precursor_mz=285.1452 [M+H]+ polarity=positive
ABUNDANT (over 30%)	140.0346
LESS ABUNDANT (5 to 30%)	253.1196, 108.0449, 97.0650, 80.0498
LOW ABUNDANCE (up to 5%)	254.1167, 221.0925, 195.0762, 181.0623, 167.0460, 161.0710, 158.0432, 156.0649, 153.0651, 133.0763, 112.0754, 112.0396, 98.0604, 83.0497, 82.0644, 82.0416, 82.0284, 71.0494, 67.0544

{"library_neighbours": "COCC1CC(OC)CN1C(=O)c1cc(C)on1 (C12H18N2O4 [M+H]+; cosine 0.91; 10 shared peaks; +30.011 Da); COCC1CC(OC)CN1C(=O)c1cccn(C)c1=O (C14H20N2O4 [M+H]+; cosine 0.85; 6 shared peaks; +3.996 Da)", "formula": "C13H20N2O5", "precursor_ion": "C13H21N2O5+", "smiles": "COCc1cc(C(=O)N2CC(OC)CC2COC)no1", "name": "3-[(2S,4R)-4-methoxy-2-(methoxymethyl)pyrrolidine-1-carbonyl]-5-(methoxymethyl)-1,2-oxazole", "instrument": "Bruker timsTOF Pro 2", "collision_energy": "40 eV", "ccs": "163.8"}
